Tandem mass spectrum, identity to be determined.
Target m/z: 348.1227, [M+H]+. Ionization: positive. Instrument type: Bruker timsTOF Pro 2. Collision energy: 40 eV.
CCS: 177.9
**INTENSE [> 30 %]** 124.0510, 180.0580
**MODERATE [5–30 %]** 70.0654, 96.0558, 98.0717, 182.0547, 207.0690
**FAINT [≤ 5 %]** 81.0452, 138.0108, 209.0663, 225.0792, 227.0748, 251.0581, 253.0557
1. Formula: C16H18ClN5O2
2. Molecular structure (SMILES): C1CCC(NC(=O)Nc2ccn(C)n2)C(=O)N1c1ccccc1Cl
3. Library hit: 1-[1-(2-chlorophenyl)-2-oxopiperidin-3-yl]-3-(1-methyl-1H-pyrazol-3-yl)urea
